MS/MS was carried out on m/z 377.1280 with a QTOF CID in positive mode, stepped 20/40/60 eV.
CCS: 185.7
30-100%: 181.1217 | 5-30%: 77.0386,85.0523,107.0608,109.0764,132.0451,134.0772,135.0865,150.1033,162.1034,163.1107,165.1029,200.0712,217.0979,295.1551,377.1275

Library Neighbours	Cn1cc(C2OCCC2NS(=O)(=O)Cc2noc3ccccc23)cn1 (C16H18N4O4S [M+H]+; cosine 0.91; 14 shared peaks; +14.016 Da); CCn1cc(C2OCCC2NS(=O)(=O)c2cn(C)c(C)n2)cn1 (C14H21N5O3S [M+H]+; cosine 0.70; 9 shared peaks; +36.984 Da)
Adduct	[M+H]+
Formula	C17H20N4O4S
Fragments	165.1029 C9H13N2O+, 162.1034 C9H12N3+, 150.1033 C8H12N3+, 132.0451 C8H6NO+, 109.0764 C6H9N2+, 107.0608 C6H7N2+, 77.0386 C6H5+
Smiles	CCn1cc(C2OCCC2NS(=O)(=O)Cc2noc3ccccc23)cn1
Name	1-(1,2-benzoxazol-3-yl)-N-[(2R,3S)-2-(1-ethyl-1H-pyrazol-4-yl)oxolan-3-yl]methanesulfonamide
